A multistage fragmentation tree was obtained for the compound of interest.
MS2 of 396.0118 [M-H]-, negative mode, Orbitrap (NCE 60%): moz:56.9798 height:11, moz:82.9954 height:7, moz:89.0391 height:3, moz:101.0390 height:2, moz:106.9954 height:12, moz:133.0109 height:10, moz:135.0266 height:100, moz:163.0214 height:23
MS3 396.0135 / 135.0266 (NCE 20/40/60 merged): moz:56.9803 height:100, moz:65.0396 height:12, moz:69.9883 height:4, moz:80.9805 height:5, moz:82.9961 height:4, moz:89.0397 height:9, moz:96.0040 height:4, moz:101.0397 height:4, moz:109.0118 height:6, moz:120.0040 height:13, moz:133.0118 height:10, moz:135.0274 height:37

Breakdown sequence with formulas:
C17H15ClNO4S2-, minus C9H8ClNO4S gives C8H7S-
Molecular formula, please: C17H16ClNO4S2. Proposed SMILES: COc1ccc(S(=O)(=O)NCC(c2ccco2)c2cccs2)cc1Cl.
